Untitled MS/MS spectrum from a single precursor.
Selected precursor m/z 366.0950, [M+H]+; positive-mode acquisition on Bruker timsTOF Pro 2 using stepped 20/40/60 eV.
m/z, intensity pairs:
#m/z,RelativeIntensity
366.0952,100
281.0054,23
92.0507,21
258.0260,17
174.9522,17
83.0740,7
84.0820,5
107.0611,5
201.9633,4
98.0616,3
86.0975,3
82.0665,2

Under [M+H]+, neutral M equals 366.0950 - 1.0073 = 365.0877 Da.
Elemental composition C16H19N3O3S2 (+2.6 ppm, RDBE 9), picked from 121 formulas within 10 ppm.
Product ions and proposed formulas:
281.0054 C11H9N2O3S2+, loss of piperidine (C5H11N)
258.0260 C10H12NO3S2+, loss of C6H8N2
174.9522 C5H3O3S2+, loss of C11H17N3
92.0507 C6H6N+, loss of C10H14N2O3S2
83.0740 C5H9N+, loss of C11H11N2O3S2
Explained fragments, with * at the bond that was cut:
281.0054 *S(=O)(=O)c1ccsc1C(=O)NCc1cccnc1
258.0260 *C(=O)c1sccc1S(=O)(=O)N1CCCCC1
174.9522 *C(=O)c1sccc1S(*)(=O)=O
92.0507 *Cc1cccnc1
Annotation: O=C(NCc1cccnc1)c1sccc1S(=O)(=O)N1CCCCC1, C16H19N3O3S2
